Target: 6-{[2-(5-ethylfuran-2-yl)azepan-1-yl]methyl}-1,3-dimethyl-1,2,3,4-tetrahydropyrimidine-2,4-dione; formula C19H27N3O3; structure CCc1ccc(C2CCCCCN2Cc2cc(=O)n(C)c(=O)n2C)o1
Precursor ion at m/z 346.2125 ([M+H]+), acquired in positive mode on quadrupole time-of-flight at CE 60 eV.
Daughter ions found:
tall: 141.066 [C6H9N2O2+] 125.071 [C6H9N2O+] 109.065 [C7H9O+] 91.054 [C7H7+] 79.054 [C6H7+] | medium: 154.074 [C7H10N2O2+] 97.052 96.044 94.041 84.044 81.070 [C6H9+] 77.039 [C6H5+]
Ion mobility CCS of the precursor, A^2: 183.4
